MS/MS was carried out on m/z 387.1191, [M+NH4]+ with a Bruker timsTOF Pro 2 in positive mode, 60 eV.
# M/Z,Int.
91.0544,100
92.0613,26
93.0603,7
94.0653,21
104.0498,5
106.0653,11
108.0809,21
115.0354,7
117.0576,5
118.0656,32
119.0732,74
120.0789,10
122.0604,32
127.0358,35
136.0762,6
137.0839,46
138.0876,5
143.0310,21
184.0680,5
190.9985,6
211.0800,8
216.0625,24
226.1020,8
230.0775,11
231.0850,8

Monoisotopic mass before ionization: 369.0846
What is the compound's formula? C17H17F2NO4S
What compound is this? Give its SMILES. CC(=O)OCc1ccc(C)c(NS(=O)(=O)c2cc(C)c(F)cc2F)c1
Q: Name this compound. [3-(2,4-difluoro-5-methylbenzenesulfonamido)-4-methylphenyl]methyl acetate
